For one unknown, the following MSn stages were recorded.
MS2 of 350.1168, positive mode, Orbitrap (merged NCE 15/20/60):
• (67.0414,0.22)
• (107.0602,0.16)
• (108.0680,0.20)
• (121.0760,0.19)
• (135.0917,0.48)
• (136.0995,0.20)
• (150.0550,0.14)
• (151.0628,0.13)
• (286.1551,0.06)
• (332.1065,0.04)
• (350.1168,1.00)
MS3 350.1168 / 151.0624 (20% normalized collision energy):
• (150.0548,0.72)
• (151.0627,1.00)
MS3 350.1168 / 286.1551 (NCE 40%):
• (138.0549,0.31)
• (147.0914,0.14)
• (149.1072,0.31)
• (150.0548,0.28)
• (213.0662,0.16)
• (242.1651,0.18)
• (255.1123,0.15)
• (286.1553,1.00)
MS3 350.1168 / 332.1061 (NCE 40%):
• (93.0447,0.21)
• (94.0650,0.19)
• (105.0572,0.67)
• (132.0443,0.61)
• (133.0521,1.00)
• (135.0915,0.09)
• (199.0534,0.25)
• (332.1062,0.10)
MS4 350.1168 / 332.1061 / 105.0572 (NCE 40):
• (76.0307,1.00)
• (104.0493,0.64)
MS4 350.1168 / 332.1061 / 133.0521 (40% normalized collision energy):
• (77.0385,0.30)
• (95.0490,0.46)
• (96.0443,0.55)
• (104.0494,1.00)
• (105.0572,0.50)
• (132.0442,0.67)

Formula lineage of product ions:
C16H20N3O4S+, minus C8H11N2O2S gives C8H9NO2+
C16H20N3O4S+, minus H2O gives C16H18N3O3S+, minus C9H11N2O3S gives C7H7N+
C16H20N3O4S+, minus H2O gives C16H18N3O3S+, minus C8H11N2O2S gives C8H7NO+
1. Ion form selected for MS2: [M+H]+
2. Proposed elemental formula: C16H19N3O4S
3. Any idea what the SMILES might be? CN(c1ccc(C(=O)O)cc1)S(=O)(=O)c1c2c(nn1C)CCCC2
